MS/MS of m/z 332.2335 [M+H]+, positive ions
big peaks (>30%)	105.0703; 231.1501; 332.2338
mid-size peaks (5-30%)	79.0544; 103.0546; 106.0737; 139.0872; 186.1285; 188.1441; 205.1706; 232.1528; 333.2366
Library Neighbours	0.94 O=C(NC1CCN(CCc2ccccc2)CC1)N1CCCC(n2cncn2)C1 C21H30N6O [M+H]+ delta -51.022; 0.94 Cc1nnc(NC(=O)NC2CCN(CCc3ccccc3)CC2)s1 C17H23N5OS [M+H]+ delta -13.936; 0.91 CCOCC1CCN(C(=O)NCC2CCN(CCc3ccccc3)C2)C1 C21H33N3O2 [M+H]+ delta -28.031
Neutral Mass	331.2260
Candidate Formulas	C19H29N3O2 (+0.7 ppm), C9H27F2N9O2 (+2.0 ppm), C14H30ClN7 (+3.3 ppm), C17H34NO3P (-4.2 ppm); 12 CHNOPSFCl formulas within 10 ppm
Formula	C19H29N3O2
Fragments	231.1501 C14H19N2O+; 205.1706 C13H21N2+; 188.1441 C13H18N+; 186.1285 C13H16N+; 139.0872 C7H11N2O+; 105.0703 C8H9+; 103.0546 C8H7+; 79.0544 C6H7+
Groups	alcohol, tertiary amine, urea, benzene ring, pyrrolidine
Smiles	c1cccc(CCN2CCC(CNC(=O)NCC3(O)CCC3)C2)c1
Instrument	Bruker timsTOF Pro 2
Collision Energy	20/40/60 eV combined
Ccs	183.2
